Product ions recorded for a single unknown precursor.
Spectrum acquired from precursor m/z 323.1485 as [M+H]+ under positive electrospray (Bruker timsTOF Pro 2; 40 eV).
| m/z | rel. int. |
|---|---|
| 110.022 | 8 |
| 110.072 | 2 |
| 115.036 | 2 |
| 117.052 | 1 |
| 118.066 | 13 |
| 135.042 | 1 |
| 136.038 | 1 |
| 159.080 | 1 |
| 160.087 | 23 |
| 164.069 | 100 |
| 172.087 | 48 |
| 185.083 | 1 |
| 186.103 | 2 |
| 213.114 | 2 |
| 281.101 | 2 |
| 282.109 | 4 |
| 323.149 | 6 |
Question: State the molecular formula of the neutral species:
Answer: C16H17F3N4
Question: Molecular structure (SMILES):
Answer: Cn1c(CN2CC3CC2(C(F)(F)F)C3)nnc1-c1ccccc1
